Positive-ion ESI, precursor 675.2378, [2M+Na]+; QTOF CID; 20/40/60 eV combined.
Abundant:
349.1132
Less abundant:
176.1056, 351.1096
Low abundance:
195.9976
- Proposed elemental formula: C14H22N4OS2
- Key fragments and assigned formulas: 176.1056 C9H15NNaO+
- Report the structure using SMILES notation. CC(Sc1nnc(NC2CC2)s1)C(=O)N1CCCCCC1
